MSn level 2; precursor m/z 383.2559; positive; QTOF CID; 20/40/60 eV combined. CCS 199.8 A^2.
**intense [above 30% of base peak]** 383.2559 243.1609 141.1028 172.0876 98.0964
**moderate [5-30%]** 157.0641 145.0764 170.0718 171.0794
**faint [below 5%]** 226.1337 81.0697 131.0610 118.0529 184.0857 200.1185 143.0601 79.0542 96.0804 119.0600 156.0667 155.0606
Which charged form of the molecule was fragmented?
[M+H]+
Provide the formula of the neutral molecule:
C21H30N6O
Putative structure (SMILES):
CC1(C)Cc2c(cnn2-c2ccncc2)CN(C(=O)NC2CCCCNC2)C1
